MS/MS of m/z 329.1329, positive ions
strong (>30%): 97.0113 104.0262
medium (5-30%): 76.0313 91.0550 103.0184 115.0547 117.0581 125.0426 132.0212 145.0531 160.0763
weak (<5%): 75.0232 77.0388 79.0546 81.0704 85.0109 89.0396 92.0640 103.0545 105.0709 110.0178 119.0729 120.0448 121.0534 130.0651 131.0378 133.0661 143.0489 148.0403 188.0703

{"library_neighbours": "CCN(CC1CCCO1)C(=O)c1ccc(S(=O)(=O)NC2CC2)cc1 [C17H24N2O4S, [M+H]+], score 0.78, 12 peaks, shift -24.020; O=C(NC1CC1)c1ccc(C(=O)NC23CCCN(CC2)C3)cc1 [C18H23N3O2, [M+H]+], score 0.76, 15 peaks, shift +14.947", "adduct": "[M+H]+", "formula": "C18H20N2O2S", "rdbe": "10", "name": "N1-cyclopropyl-N4-[1-(thiophen-3-yl)propan-2-yl]benzene-1,4-dicarboxamide", "smiles": "CC(Cc1ccsc1)NC(=O)c1ccc(C(=O)NC2CC2)cc1", "instrument": "Bruker timsTOF Pro 2", "collision_energy": "60 eV", "ccs": "184.1"}
